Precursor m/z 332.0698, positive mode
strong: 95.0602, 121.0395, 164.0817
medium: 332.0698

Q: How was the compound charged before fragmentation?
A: [M+H]+
Q: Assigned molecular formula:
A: C15H13N3O4S
Q: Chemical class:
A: Organoheterocyclic compounds > Benzothiazines
Q: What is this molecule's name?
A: piroxicam
Q: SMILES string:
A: OC1=C(C(=O)Nc2ccccn2)N(C)S(=O)(=O)c2ccccc21
Q: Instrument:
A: Orbitrap ID-X
Q: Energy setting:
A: NCE 20
